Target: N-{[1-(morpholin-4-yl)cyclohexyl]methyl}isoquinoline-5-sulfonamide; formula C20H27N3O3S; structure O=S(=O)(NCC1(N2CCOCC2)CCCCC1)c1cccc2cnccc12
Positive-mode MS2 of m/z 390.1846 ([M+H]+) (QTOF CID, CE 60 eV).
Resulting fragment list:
m/z | Abund % | ion
:-: | :-: | :-:
88.076 | 12 | C4H10NO+
95.086 | 5 | C7H11+
101.039 | 9 | 
116.050 | 2 | 
128.050 | 100 | C9H6N+
144.045 | 4 | 
146.061 | 7 | 
156.056 | 7 | 
209.039 | 20 | 
CCS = 190.6
